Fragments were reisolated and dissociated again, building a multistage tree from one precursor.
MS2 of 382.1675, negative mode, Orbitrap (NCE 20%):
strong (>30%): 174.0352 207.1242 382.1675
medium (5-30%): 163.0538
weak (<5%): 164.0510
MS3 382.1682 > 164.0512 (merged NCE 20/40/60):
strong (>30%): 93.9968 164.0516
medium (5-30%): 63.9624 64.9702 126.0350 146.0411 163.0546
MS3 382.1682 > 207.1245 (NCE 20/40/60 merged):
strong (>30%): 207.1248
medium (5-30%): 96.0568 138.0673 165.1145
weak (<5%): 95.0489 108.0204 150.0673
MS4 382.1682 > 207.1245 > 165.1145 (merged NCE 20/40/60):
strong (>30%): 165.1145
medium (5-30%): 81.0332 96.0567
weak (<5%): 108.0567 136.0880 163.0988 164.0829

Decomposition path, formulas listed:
C20H21FN5O2- -(C10H6FNO)-> C10H15N4O- -(C2H2O)-> C8H13N4-
1. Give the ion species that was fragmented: [M-H]-
2. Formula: C20H22FN5O2
3. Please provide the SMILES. N(C(C)=O)c1cn[nH]c1C1CCCN(C(=O)Cc2c[nH]c3cc(F)ccc23)C1
